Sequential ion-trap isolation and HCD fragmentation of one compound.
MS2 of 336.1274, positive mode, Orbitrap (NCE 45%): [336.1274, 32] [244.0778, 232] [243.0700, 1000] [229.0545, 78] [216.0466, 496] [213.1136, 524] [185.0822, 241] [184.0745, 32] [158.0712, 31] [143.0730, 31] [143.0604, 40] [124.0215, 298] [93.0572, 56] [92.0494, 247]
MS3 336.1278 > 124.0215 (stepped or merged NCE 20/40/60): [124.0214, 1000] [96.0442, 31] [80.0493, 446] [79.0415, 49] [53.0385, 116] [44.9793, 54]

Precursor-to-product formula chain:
C18H18N5S+ -(C12H12N4)-> C6H6NS+
adduct: [M+H]+
formula: C18H17N5S
smiles: CCn1c(SCc2cccnc2)nnc1-c1c[nH]c2ccccc12
